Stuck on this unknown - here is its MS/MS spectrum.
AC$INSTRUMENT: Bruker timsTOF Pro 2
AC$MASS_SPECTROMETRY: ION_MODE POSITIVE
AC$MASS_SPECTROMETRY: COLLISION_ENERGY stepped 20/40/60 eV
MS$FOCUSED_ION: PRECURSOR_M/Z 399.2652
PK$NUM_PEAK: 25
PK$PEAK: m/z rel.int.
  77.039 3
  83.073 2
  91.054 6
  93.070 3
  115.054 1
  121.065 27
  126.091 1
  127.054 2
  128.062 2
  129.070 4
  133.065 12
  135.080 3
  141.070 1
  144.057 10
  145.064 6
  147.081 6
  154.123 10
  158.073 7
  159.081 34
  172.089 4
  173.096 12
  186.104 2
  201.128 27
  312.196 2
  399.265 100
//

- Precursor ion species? [M+H]+
- Molecular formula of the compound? C24H34N2O3
- Groups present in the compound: amide, methoxy, tertiary amine, benzene ring, piperidine
- Deduced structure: COc1ccc(C2(C(=O)NC3CCN(C4CCOC4)CC3)CC3(CCC3)C2)cc1
